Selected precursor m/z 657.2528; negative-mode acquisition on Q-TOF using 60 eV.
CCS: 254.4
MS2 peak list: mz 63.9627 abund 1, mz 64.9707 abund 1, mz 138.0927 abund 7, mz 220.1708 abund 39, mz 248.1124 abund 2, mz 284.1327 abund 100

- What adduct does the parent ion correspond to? [2M-H]-
- what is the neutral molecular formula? C15H23NO5S
- Top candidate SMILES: O=C(O)C1(C(=O)NCC2CCS(=O)(=O)CC2)CC2(CCC2)C1
